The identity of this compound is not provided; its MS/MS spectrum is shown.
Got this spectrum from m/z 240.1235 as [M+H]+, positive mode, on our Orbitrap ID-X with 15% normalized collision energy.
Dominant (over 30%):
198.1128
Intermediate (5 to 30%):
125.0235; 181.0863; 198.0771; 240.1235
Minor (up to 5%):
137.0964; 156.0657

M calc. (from [M+H]+): 240.1235 - 1.0073 = 239.1162 Da
How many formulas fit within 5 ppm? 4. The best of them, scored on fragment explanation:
C12H17NO4 +1.9 ppm, 95%
C9H18FNO5 -2.8 ppm, 5%
C10H19F2NOS +2.9 ppm, 93%
C13H13N5 -3.6 ppm, 0%
Tie-break: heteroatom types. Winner C12H17NO4 (+1.9 ppm, RDBE 5); runner-up C10H19F2NOS needs more element kinds.
How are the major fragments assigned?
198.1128 C10H16NO3+, loss of ketene (C2H2O)
198.0771 C9H12NO4+, loss of propene (C3H6)
181.0863 C10H13O3+, loss of C2H5NO
156.0657 C7H10NO3+, loss of C5H8O
125.0235 C6H5O3+, loss of C6H13NO
Bond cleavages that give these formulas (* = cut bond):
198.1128 *NC(c1cc(OC)cc(=O)o1)C(C)C
198.0771 *C(NC(C)=O)c1cc(OC)cc(=O)o1
181.0863 *C(c1cc(OC)cc(=O)o1)C(C)C
156.0657 *NC(*)c1cc(OC)cc(=O)o1
Best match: Campyrone C (C12H17NO4), SMILES COc1cc(C(NC(C)=O)C(C)C)oc(=O)c1
Assign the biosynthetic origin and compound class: Polyketides > Cyclic polyketides > 2-pyrone derivatives
Where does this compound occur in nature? Aspergillus niger
